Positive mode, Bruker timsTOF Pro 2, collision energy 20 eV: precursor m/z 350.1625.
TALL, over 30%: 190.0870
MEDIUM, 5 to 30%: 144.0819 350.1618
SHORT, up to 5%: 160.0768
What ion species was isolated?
[M+H]+
Which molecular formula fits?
C19H19N5O2
Ion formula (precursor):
C19H20N5O2+
Any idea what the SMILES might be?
O=C(Nc1ccc(-c2nnc[nH]2)cc1)c1ccccc1N1CCOCC1
Name:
2-(morpholin-4-yl)-N-[4-(4H-1,2,4-triazol-3-yl)phenyl]benzamide
